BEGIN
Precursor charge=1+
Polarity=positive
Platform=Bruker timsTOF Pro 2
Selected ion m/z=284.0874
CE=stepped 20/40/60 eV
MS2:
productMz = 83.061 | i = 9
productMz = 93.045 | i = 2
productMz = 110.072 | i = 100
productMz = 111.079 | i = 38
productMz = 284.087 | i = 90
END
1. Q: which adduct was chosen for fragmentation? [M+H]+
2. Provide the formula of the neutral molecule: C12H14FN3O2S
3. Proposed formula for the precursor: C12H15FN3O2S+
4. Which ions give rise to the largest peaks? 110.072 C5H8N3+; 83.061 C4H7N2+
5. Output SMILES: c1(C)cc(NS(=O)(=O)c2cc(F)ccc2C)n(C)n1
